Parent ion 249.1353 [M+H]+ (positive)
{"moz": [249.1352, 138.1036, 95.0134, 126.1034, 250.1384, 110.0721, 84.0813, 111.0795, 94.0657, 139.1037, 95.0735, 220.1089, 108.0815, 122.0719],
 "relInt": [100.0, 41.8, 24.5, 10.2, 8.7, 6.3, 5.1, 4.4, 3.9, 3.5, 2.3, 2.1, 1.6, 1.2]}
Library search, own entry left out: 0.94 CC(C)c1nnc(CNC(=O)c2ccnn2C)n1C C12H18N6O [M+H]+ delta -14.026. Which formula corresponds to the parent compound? C12H16N4O2. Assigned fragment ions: 138.1036 C7H12N3+; 126.1034 C6H12N3+; 110.0721 C5H8N3+; 95.0134 C5H3O2+. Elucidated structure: CC(C)c1nnc(CNC(=O)c2ccco2)n1C. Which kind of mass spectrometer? Bruker timsTOF Pro 2. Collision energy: stepped 20/40/60 eV. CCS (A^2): 157.2.
